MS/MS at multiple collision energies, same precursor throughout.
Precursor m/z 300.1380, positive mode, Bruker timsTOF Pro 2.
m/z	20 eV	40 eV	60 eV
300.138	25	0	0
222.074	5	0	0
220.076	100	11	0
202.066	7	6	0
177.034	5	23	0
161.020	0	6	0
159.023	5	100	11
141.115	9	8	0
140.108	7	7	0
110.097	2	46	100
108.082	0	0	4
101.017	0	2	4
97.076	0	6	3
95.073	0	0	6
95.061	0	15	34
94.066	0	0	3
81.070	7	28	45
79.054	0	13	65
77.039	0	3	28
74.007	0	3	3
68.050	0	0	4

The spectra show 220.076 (C7H14N3O3S+) as the strongest signal at low energy, with 110.097 (C7H12N+) taking its place at high energy.
1. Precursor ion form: [M+H]+
2. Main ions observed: 220.076 C7H14N3O3S+; 110.097 C7H12N+; 95.061 C5H7N2+; 81.070 C6H9+; 79.054 C6H7+; 77.039 C6H5+
3. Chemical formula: C13H21N3O3S
4. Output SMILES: Cc1nc(S(=O)(=O)N2CCOC3(CCCC3)C2)cn1C
